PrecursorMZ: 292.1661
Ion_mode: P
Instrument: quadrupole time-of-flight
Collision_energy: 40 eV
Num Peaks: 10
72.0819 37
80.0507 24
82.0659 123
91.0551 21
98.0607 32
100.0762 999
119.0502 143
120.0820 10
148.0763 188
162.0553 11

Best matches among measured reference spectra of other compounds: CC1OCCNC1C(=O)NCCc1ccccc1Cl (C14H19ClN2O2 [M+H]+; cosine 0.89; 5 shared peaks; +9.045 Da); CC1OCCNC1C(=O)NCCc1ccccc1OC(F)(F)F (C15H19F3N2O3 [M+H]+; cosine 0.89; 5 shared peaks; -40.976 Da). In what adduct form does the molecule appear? [M+H]+. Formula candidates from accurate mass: C15H21N3O3 (+1.8 ppm), C14H26ClNO3 (-4.5 ppm), C15H21F4N (-7.5 ppm), C12H25N3O3S (-9.8 ppm); 14 CHNOPSFCl formulas within 10 ppm. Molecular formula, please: C15H21N3O3. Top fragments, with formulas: 148.0763 C9H10NO+; 119.0502 C8H7O+; 100.0762 C5H10NO+. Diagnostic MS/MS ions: 91.0551 = benzyl/tropylium. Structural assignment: N1CCOC(C)C1C(=O)NCc1cccc(C(=O)NC)c1.
